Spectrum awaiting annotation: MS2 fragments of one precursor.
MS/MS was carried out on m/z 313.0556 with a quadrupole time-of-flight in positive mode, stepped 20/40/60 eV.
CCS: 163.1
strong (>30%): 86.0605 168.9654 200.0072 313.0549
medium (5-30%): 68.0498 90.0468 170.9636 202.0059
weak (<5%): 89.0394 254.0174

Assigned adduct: [M+H]+. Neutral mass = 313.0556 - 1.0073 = 312.0483 Da.
The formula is C13H17BrN2O2 (+3.2 ppm, RDBE 6).
Given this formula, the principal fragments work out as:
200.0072 C8H11BrN+, loss of C5H7NO2
168.9654 C7H6Br+, loss of C6H12N2O2
90.0468 C7H6+, loss of C6H12BrN2O2
86.0605 C4H8NO+, loss of C9H10BrNO
68.0498 C4H6N+, loss of C9H12BrNO2
Which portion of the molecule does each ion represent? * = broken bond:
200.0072 *N(C)Cc1ccccc1Br
168.9654 *Cc1ccccc1Br
90.0468 *Cc1ccccc1*
86.0605 *C1CC(O)CN1
In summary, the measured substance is CN(Cc1ccccc1Br)C(=O)C1CC(O)CN1, of composition C13H17BrN2O2.
A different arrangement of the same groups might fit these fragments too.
